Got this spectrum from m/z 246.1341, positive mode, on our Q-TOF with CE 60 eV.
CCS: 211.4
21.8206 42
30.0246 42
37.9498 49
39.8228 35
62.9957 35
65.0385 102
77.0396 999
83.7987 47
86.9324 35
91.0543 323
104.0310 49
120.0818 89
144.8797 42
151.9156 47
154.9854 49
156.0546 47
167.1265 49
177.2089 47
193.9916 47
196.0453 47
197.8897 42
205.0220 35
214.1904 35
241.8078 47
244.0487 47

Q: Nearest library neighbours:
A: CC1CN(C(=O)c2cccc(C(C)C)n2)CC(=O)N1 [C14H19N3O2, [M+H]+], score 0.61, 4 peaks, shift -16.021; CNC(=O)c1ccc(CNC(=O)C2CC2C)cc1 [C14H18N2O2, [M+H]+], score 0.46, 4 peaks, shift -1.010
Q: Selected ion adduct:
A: [M+H]+
Q: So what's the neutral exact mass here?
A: 245.1277
Q: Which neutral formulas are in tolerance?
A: C12H23NS2 (-1.5 ppm), C7H15F4N5 (+1.9 ppm), C11H19NO5 (+2.0 ppm), C12H15N5O (-3.4 ppm), C12H20FNOS (+7.6 ppm); 6 CHNOPSFCl formulas within 10 ppm
Q: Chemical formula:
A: C12H15N5O
Q: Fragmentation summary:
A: 120.0818 C8H10N+; 91.0543 C7H7+; 77.0396 C6H5+
Q: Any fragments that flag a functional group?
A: 91.0543 = benzyl/tropylium; 77.0396 = phenyl
Q: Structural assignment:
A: CC(C(=O)Nc1cccc(CN)c1)n1cncn1
